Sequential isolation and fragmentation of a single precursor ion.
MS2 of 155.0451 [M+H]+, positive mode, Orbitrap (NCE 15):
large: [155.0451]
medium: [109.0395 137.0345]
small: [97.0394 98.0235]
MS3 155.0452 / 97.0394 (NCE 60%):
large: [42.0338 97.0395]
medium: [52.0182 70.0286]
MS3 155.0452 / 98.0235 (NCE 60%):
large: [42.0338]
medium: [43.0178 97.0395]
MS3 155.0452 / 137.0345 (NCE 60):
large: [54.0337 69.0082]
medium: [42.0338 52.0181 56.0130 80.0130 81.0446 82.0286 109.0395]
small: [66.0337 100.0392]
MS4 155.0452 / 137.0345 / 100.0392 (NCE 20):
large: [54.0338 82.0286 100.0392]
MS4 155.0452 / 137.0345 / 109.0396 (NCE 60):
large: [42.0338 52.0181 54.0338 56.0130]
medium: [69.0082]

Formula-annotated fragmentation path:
C6H7N2O3+, minus C2H2O2 gives C4H5N2O+
C6H7N2O3+, minus C2H3NO gives C4H4NO2+
C6H7N2O3+, minus H2O gives C6H5N2O2+, minus CO gives C5H5N2O+
Molecular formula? C6H6N2O3. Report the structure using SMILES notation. c1ccn(CC(=O)O)c(=O)n1.
